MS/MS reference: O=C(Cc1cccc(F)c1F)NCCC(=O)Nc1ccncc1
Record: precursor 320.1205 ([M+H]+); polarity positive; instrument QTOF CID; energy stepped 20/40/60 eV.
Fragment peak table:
78.034 (4)
95.060 (100)
96.052 (15)
127.036 (5)
149.072 (21)
226.067 (3)
320.121 (33)
